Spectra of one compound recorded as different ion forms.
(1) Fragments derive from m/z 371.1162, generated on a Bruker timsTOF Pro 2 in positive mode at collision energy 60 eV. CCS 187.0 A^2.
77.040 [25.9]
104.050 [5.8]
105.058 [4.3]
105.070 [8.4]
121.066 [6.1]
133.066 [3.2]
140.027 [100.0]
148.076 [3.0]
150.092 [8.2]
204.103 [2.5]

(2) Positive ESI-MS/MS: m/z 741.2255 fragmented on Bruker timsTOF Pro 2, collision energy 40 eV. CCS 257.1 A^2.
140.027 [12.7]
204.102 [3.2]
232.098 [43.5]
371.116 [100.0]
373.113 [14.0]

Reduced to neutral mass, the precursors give 370.1089 from 371.1162 as [M+H]+, 370.1091 from 741.2255 as [2M+H]+.
FORMULA: C20H19ClN2O3
FRAGMENTS: from the [M+H]+ precursor, 150.092 C9H12NO+; 140.027 C7H7ClN+; 121.066 C8H9O+; 105.070 C8H9+; 77.040 C6H5+
SMILES: O=C(C1CC(=O)N(c2ccccc2Cl)C1)N1CCc2c(O)cccc2C1
